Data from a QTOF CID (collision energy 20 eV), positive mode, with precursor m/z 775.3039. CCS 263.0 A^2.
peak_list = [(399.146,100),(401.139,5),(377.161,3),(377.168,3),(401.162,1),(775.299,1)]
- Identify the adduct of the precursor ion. [2M+Na]+
- Elemental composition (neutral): C18H24N4O3S
- Fragment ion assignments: 399.146 C18H24N4NaO3S+
